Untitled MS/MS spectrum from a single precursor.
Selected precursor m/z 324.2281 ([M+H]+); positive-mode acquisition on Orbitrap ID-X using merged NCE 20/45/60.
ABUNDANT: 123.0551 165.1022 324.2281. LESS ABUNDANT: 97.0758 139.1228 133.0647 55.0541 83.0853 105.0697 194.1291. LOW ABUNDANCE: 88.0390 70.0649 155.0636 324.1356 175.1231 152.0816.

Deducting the [M+H]+ adduct from the precursor gives 324.2281 - 1.0073 = 323.2208 Da.
The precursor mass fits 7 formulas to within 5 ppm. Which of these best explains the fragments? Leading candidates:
C17H29N3O3 -0.2 ppm, 99%
C11H30N7O2P +3.0 ppm, 26%
C10H26FN9O2 +4.6 ppm, 27%
The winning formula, C17H29N3O3, shows a -0.2 ppm deviation and RDBE 5.
Breaking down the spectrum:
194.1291 C10H16N3O+, loss of C7H14O2
165.1022 C9H13N2O+, loss of C8H17NO2
139.1228 C8H15N2+, loss of C9H15NO3
123.0551 C6H7N2O+, loss of C11H23NO2
97.0758 C5H9N2+, loss of C12H21NO3
83.0853 C6H11+, loss of C11H19N3O3
55.0541 C4H7+, loss of C13H23N3O3
Annotation: CCCn1nc(C)c(C(=O)NCC(CC)(CC)C(=O)OC)c1C, C17H29N3O3
